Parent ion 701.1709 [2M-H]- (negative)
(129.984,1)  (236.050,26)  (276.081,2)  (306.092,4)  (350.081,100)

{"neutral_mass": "351.0889", "formula": "C15H17N3O5S", "precursor_ion": "C30H33N6O10S2-", "groups": "carboxylic acid, aniline nitrogen, sulfonamide, benzene ring, pyrazole", "name": "2-methyl-5-[1-(oxolan-3-yl)-1H-pyrazole-4-sulfonamido]benzoic acid", "smiles": "Cc1ccc(NS(=O)(=O)c2cnn(C3CCOC3)c2)cc1C(=O)O", "instrument": "Bruker timsTOF Pro 2", "collision_energy": "20/40/60 eV combined", "ccs": "244.2"}
